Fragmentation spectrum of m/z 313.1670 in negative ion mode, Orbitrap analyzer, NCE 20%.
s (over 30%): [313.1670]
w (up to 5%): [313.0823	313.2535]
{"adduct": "[M-H]-", "neutral_mass": "314.1743", "formula": "C17H22N4O2"}
